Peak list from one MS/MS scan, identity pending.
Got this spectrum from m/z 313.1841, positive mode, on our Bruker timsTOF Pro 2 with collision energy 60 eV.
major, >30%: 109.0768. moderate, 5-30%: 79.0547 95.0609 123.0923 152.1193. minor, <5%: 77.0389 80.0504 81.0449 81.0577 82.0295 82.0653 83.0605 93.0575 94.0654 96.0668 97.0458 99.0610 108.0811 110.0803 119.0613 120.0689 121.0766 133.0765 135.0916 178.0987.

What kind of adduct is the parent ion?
[M+H]+
Which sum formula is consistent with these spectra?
C15H22F2N4O
Propose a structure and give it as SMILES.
N(CC1CCCC1(F)F)C(=O)N1CCCc2c(cnn2C)C1
